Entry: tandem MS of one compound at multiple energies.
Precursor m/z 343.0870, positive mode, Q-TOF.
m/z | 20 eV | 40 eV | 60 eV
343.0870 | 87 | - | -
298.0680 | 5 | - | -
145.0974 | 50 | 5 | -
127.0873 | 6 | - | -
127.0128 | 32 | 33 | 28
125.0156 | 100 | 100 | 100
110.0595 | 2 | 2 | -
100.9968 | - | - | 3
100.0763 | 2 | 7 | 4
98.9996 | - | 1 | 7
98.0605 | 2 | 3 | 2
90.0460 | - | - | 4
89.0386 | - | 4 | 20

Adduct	[M+H]+
Fragments	145.0974 C6H13N2O2+, 125.0156 C7H6Cl+, 89.0386 C7H5+
Formula	C15H19ClN2O3S
Smiles	C1(O)(C(N)=O)CCN(C(=O)CSCc2ccc(Cl)cc2)CC1
